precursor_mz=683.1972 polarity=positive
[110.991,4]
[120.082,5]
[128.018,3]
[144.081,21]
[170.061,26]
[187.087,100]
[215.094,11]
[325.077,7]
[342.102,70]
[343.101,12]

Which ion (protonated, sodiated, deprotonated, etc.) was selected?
[2M+H]+
Neutral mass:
341.0946
What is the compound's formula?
C16H15N5O2S
Give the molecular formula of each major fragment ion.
215.094 C11H11N4O+, 120.082 C8H10N+, 110.991 C5H3OS+
Structure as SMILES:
s1ccc(C(=O)NC(C)c2ccc(-n3cc(C(N)=O)nn3)cc2)c1
Which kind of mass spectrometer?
Bruker timsTOF Pro 2
Energy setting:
40 eV
Collision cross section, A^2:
250.4
